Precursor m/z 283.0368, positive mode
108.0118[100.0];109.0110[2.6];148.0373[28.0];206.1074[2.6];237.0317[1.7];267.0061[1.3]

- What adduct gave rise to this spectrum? [M+H]+
- Formulas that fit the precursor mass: C13H11ClO5 (+0.1 ppm), C7H14F3O4PS (-2.6 ppm), C9H9F3N2O3S (+3.3 ppm), C8H11ClF4O4 (+4.7 ppm), C11H16ClFOS2 (-7.1 ppm); 57 CHNOPSFCl formulas within 10 ppm
- Write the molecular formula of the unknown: C9H9F3N2O3S
- Interpret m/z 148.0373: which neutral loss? C3H5NO3S
- Calc. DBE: 5
- Putative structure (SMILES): CS(=O)(=O)NCC(=O)Nc1ccc(F)c(F)c1F
- MS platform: Bruker timsTOF Pro 2
- Energy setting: 20 eV
- Collision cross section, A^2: 155.8
